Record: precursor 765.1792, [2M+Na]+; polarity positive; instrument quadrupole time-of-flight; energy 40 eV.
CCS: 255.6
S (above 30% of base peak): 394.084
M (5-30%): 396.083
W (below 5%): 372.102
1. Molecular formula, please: C18H17N3O4S
2. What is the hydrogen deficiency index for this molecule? 12
